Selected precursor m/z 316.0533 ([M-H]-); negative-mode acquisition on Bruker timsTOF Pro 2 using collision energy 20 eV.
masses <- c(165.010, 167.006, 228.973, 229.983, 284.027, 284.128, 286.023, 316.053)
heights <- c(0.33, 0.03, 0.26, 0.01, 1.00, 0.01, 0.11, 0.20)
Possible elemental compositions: C12H16ClN3O3S (+1.5 ppm), C10H18ClFNO5P (+3.3 ppm), C10H12FN5O4S (+3.7 ppm), C12H16ClF4NS (-7.0 ppm), C14H14ClF2NO3 (-7.7 ppm); 67 CHNOPSFCl formulas within 10 ppm
Which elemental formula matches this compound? C12H16ClN3O3S
Looking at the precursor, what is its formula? C12H15ClN3O3S-
Annotation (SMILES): c1cc(NS(=O)(=O)CC(CC)OC)c2[nH]ncc2c1Cl
